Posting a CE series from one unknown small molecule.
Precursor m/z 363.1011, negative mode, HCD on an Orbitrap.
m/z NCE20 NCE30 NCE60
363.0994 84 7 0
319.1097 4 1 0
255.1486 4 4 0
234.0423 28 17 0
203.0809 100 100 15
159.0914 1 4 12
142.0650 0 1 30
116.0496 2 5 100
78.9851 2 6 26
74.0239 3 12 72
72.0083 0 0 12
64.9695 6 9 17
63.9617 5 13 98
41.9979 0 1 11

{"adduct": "[M-H]-", "fragments": "203.0809 C11H11N2O2-; 41.9979 CNO-", "formula": "C17H20N2O5S", "smiles": "O=C(CC1CCS(=O)(=O)C1)NC(Cc1c[nH]c2ccccc12)C(=O)O"}
